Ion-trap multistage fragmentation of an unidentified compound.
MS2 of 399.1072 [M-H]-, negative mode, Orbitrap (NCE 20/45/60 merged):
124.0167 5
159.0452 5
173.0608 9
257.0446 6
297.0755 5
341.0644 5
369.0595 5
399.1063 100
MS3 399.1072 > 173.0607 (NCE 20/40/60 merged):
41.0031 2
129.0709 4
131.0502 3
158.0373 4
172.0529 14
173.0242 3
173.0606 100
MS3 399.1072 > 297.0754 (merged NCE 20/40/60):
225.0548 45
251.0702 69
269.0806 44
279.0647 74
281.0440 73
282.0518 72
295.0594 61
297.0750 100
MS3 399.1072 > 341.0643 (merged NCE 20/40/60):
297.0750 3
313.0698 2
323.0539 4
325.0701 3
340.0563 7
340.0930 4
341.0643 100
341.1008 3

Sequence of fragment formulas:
C21H19O8- -(C10H10O6)-> C11H9O2-
C21H19O8- -(C4H6O3)-> C17H13O5-
C21H19O8- -(C3H6O)-> C18H13O7-
Question: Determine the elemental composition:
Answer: C21H20O8
Question: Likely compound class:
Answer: Lignan lactones
Question: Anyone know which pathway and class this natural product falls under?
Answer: Shikimates and Phenylpropanoids; Lignans
Question: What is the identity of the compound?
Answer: 4-hydroxy-9-(4-hydroxy-3,5-dimethoxy-phenyl)-5a,6,8a,9-tetrahydro-5H-isobenzofuro[6,5-f][1,3]benzodioxol-8-one
Question: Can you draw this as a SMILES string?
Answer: COc1cc(C2c3cc4c(c(O)c3CC3COC(=O)C32)OCO4)cc(OC)c1O
Question: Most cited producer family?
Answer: Berberidaceae
